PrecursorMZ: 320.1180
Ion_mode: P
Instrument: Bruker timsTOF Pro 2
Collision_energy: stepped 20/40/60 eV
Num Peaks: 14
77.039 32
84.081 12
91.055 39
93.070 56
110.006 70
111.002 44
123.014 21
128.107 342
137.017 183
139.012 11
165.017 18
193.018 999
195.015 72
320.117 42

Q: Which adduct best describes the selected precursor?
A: [M+H]+
Q: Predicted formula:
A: C14H17N5O2S
Q: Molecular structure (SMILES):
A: O=C(Nc1c[nH]nc1-c1nccs1)N1C2CCC1CC(O)C2
